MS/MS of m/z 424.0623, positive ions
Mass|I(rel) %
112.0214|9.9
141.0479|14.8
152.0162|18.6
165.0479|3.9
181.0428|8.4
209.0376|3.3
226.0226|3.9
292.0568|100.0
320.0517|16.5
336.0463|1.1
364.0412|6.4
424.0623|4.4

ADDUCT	[M+H]+
FORMULA	C17H17N3O6S2
PRECURSOR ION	C17H18N3O6S2+
FRAGMENTS	320.0517 C14H14N3O2S2+, 181.0428 C8H9N2OS+, 152.0162 C7H6NOS+, 141.0479 C6H9N2S+, 112.0214 C5H6NS+
RDBE	11
SMILES	CC(=O)OCC1=C(C(=O)O)N2C(=O)C(NC(=O)CSc3ccncc3)C2SC1
NAME	cephapirin
INSTRUMENT	Orbitrap ID-X
COLLISION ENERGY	NCE 15%
